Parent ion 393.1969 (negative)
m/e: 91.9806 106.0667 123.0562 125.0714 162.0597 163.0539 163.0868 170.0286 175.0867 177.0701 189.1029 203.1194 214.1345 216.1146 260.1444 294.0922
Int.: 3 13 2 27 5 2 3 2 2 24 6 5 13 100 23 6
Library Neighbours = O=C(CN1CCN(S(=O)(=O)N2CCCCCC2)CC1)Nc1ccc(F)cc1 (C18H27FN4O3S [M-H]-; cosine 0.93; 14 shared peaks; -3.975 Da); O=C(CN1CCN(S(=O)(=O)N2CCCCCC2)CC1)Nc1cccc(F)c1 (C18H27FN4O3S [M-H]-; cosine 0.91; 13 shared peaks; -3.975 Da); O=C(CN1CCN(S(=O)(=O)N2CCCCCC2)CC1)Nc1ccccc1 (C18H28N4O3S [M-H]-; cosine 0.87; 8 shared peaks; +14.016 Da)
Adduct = [M-H]-
Formula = C19H30N4O3S
Fragments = 216.1146 C12H14N3O-; 177.0701 C6H13N2O2S-; 125.0714 C6H9N2O-
Smiles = Cc1cccc(NC(=O)CN2CCN(S(=O)(=O)N3CCCCCC3)CC2)c1
Instrument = Bruker timsTOF Pro 2
Collision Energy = 40 eV
Ccs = 189.4
